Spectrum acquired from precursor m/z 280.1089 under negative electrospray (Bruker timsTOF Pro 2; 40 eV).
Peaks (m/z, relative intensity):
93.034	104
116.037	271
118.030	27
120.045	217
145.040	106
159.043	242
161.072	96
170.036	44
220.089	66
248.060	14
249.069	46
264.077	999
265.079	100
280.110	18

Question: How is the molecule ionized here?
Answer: [M-H]-
Question: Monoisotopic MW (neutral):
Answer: 281.1164
Question: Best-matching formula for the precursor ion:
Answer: C16H14N3O2-
Question: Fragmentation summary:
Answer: 264.077 C15H10N3O2-, 220.089 C14H10N3-, 145.040 C8H5N2O-, 120.045 C7H6NO-, 116.037 C7H4N2-, 93.034 C6H5O-
Question: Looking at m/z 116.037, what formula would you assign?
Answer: C7H4N2-
Question: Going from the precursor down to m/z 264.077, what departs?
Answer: CH4
Question: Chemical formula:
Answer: C16H15N3O2
Question: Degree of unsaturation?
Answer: 11
Question: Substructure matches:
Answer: methoxy, aniline nitrogen, benzene ring, pyrimidine
Question: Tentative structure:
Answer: COc1ccc(CNc2nc3ccccc3c(=O)[nH]2)cc1
Question: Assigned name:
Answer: 2-{[(4-methoxyphenyl)methyl]amino}-3,4-dihydroquinazolin-4-one
